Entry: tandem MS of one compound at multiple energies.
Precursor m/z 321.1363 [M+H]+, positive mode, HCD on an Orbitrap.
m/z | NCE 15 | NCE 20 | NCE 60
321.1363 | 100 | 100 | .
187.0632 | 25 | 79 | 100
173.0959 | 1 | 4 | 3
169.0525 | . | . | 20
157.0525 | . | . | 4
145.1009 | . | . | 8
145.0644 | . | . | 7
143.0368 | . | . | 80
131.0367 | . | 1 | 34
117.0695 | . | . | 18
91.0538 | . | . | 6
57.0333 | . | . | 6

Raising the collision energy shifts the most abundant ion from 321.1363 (C17H22ClN2O2+) to 187.0632 (C8H12ClN2O+).
FRAGMENTS: 187.0632 C8H12ClN2O+; 169.0525 C8H10ClN2+; 143.0368 C6H8ClN2+; 131.0367 C5H8ClN2+; 117.0695 C9H9+
FORMULA: C17H21ClN2O2
SMILES: Cc1nn(CC(O)COc2ccc3c(c2)CCC3)c(C)c1Cl
